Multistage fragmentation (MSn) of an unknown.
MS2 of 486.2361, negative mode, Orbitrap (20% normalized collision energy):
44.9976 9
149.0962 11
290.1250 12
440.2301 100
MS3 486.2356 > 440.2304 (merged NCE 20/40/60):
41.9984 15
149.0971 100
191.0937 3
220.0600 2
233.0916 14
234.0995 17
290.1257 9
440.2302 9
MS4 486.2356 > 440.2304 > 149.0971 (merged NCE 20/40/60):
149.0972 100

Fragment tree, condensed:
C24H32N5O6- -(CH2O2)-> C23H30N5O4- -(C13H17N5O3)-> C10H13O-
Adduct: [M+HCOO]-
Formula: C23H31N5O4
Smiles: n1(C)c(=O)[nH]c(=O)c2c1nc(N1CCCC1)n2CC(O)COc1cc(C)ccc1C(C)C
